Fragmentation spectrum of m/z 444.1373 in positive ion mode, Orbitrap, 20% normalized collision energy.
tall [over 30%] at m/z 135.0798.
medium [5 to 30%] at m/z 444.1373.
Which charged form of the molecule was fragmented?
[M+H]+
Monoisotopic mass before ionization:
443.1304
Predicted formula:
C25H21N3O3S
Can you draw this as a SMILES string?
COc1ccc(CCn2c(-c3cccs3)nc3c(c(=O)c4ccccc4n3C)c2=O)cc1
